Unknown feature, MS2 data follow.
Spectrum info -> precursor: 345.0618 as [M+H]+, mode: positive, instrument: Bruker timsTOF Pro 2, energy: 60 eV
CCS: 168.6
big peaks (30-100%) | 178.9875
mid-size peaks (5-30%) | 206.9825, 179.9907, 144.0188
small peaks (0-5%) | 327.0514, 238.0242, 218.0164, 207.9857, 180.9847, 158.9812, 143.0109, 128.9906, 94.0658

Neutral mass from [M+H]+: 345.0618 - 1.0073 = 344.0545 Da.
Elemental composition C15H12ClF3N2O2 (+1.7 ppm, RDBE 9), picked from 121 formulas within 10 ppm.
Which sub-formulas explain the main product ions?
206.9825 C8H3ClF3O+, loss of C7H10N2O
178.9875 C7H3ClF3+, loss of C8H10N2O2
Assign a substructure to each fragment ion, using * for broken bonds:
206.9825 *C(=O)c1ccc(Cl)cc1C(F)(F)F
178.9875 *c1ccc(Cl)cc1C(F)(F)F
Answer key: 4-chloro-N-(1,4-dimethyl-2-oxo-1,2-dihydropyridin-3-yl)-2-(trifluoromethyl)benzamide (C15H12ClF3N2O2); SMILES Cc1ccn(C)c(=O)c1NC(=O)c1ccc(Cl)cc1C(F)(F)F
